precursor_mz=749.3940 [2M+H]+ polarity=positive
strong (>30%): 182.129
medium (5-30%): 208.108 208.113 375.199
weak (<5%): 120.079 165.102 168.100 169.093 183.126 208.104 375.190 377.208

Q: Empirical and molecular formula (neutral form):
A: C17H25F3N4O2
Q: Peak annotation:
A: 208.108 C10H14N3O2+, 182.129 C9H16N3O+, 165.102 C9H13N2O+
Q: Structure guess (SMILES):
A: O=C(NCc1c(CC)c(CC)n[nH]c1=O)NC1CCC(C(F)(F)F)CC1
Q: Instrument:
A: Bruker timsTOF Pro 2
Q: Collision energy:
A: 40 eV
Q: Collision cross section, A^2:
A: 267.1
